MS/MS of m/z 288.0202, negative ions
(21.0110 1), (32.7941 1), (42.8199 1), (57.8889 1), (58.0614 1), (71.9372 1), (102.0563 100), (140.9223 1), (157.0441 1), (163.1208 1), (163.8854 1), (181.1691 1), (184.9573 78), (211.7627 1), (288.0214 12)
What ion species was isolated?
[M-H]-
Which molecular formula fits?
C12H13Cl2NO3
What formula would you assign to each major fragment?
184.9573 C8H3Cl2O-, 102.0563 C4H8NO2-
How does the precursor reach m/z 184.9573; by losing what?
C4H9NO2
Annotated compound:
3-[2-(2,4-dichlorophenyl)-N-methylacetamido]propanoic acid
Annotation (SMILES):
CN(CCC(=O)O)C(=O)Cc1ccc(Cl)cc1Cl
Instrument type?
Bruker timsTOF Pro 2
Which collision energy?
stepped 20/40/60 eV
